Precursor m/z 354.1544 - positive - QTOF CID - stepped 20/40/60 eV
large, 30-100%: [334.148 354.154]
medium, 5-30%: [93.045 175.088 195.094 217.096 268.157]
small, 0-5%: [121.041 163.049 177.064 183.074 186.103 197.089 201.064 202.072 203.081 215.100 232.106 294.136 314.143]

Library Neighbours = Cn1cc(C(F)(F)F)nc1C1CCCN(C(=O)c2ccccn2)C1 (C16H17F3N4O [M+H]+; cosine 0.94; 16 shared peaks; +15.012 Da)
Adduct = [M+H]+
Candidate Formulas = C16H18F3N5O (+2.2 ppm), C14H24FNO8 (-4.2 ppm), C12H25Cl2N7O (-7.5 ppm), C18H21F2NO4 (+9.2 ppm), C15H26ClF2N3S (-9.3 ppm); 54 CHNOPSFCl formulas within 10 ppm
Formula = C16H18F3N5O
Neutral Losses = FH (hydrogen fluoride) to 334.148
Rdbe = 9
Groups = amide, piperidine, imidazole, trifluoromethyl
Name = 2-methyl-5-{3-[1-methyl-4-(trifluoromethyl)-1H-imidazol-2-yl]piperidine-1-carbonyl}pyrazine
Smiles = FC(F)(F)c1cn(C)c(C2CCCN(C(=O)c3cnc(C)cn3)C2)n1
